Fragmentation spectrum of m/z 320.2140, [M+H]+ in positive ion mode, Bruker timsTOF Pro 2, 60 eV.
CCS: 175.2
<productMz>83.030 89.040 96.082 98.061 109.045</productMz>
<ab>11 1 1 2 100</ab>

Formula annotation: C18H26FN3O. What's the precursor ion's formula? C18H27FN3O+. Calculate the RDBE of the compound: 7. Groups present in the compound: tertiary amine; urea; benzene ring; piperidine; pyrrolidine; aryl fluoride. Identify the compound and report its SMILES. C1(CNC(=O)N2CCCC2)CCN(Cc2ccccc2F)CC1.
